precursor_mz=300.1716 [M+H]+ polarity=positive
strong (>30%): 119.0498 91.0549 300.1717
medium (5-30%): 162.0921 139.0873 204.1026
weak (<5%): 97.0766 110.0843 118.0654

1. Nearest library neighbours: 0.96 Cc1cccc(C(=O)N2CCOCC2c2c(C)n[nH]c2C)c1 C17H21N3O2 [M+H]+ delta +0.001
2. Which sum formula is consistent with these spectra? C17H21N3O2
3. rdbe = 9
4. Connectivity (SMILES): Cc1ccccc1C(=O)N1CCOCC1c1c(C)n[nH]c1C
5. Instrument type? Bruker timsTOF Pro 2
6. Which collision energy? stepped 20/40/60 eV
7. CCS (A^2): 172.8
